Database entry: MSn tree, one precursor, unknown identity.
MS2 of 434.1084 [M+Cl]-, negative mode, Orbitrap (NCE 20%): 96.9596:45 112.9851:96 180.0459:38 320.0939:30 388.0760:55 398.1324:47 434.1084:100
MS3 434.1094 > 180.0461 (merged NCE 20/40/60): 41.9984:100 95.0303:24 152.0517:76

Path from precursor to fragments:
C21H19ClF2N3O3- -(C12H12ClFN2O)-> C9H7FNO2-
{"formula": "C21H19F2N3O3", "smiles": "O=C(NCc1ccc(Oc2cccnc2)c(F)c1)NCC(O)c1ccc(F)cc1"}
